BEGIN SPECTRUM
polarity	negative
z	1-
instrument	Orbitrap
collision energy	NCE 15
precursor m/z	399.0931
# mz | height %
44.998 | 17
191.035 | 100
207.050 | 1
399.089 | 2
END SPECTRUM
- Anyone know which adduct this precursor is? [M+HCOO]-
- Monoisotopic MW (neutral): 354.0951
- What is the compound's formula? C16H18O9
- Assign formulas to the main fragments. 191.035 C10H7O4-; 44.998 CHO2-
- Neutral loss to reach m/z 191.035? C7H12O7
- Suggested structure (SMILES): COc1cc2ccc(=O)oc2cc1OC1OC(CO)C(O)C(O)C1O
- State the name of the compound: Scopolin
- Has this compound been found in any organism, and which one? Murraya paniculata, Artemisia iwayomogi, Artemisia gmelinii and others
